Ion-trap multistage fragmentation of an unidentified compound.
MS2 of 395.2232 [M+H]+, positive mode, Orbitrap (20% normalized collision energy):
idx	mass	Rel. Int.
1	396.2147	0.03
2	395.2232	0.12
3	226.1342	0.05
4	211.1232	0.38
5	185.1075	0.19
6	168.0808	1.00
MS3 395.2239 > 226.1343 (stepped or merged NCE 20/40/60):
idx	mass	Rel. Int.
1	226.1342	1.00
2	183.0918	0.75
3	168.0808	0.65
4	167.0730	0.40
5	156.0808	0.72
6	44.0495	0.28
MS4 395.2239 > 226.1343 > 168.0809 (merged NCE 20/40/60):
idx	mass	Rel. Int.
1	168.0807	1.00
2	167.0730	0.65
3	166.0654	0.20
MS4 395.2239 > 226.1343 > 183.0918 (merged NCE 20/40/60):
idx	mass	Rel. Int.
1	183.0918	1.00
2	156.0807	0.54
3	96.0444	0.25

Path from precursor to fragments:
C26H27N4+ -(C12H11N)-> C14H16N3+ -(C2H6N2)-> C12H10N+
C26H27N4+ -(C12H11N)-> C14H16N3+ -(C2H5N)-> C12H11N2+
FORMULA: C26H26N4
CLASS: Phenylpyridines
SMILES: c1ccc(-c2ccc(CNCCNCc3ccc(-c4ccccn4)cc3)cc2)nc1
